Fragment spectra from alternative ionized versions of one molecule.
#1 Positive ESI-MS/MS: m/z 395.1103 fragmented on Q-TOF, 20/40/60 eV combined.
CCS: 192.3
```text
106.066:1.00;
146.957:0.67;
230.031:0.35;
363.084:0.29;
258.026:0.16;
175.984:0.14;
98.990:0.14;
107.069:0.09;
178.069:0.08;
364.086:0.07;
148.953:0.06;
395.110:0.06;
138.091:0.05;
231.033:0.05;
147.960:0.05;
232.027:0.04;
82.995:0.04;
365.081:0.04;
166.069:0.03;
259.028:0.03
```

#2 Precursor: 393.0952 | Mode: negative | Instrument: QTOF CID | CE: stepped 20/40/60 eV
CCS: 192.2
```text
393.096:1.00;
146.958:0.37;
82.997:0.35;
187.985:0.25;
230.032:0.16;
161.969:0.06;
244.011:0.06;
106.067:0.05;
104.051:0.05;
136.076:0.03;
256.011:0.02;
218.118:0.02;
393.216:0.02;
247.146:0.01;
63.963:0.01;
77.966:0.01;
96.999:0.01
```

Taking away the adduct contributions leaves 394.1030 from 395.1103 as [M+H]+; 394.1025 from 393.0952 as [M-H]-.
Which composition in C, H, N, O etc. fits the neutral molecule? C18H22N2O4S2. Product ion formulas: from the [M-H]- precursor, 230.032 C9H12NO2S2-; 187.985 C6H6NO2S2-; 161.969 C4H4NO2S2-; 146.958 C4H3O2S2-; 82.997 C4H3S-. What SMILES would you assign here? COCc1ccc(NC(=O)C2CCCN(S(=O)(=O)c3cccs3)C2)cc1.
